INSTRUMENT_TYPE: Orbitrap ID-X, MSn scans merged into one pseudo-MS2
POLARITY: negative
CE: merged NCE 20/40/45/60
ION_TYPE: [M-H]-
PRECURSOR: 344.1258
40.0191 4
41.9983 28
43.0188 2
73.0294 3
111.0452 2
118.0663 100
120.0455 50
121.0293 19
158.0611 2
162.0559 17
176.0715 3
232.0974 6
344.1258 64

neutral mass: 345.1325
formula: C17H19N3O5
groups: amide; imide; urea; benzene ring; morpholine
smiles: CC1(c2cccc(C(=O)N3CC4COCC(C3)O4)c2)NC(=O)NC1=O
